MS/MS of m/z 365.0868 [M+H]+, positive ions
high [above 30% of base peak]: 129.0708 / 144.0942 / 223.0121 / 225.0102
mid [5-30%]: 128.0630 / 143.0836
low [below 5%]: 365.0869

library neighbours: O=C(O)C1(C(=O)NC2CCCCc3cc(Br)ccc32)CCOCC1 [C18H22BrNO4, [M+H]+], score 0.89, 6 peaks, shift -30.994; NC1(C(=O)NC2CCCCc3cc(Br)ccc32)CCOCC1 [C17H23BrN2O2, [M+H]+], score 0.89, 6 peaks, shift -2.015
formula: C17H21BrN2O2
smiles: CC1(C)Cc2c(Br)cccc2C1NC(=O)C1CCC(=O)NC1
name: N-(4-bromo-2,2-dimethyl-2,3-dihydro-1H-inden-1-yl)-6-oxopiperidine-3-carboxamide
instrument: Bruker timsTOF Pro 2
collision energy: stepped 20/40/60 eV
ccs: 186.5
